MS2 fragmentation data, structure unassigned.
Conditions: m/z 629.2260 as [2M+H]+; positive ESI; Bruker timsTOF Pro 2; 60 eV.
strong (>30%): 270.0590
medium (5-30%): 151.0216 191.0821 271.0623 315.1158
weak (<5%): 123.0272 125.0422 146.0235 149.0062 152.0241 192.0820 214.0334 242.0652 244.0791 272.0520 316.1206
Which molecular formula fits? C17H18N2O2S
Structure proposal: CCNC(=O)c1cccc(NC(=O)c2cc3c(s2)CCC3)c1
